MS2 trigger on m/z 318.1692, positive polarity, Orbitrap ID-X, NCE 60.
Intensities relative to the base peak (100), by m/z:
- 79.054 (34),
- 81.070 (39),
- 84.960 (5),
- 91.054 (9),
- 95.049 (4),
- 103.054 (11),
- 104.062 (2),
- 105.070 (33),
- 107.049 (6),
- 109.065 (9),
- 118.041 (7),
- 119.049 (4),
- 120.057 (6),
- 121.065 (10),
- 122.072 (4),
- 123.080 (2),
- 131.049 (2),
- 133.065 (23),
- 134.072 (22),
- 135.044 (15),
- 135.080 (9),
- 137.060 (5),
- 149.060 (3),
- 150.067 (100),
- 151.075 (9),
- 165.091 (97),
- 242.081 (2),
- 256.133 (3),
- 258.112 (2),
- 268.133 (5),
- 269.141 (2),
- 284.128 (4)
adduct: [M+H]+
formula: C18H23NO4
smiles: COc1ccc(CCN2C(=O)C3=C(CCCC3)C2O)cc1OC
